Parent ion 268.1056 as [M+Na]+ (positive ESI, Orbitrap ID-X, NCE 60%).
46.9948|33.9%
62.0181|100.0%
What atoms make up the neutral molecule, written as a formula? C13H15N3O2
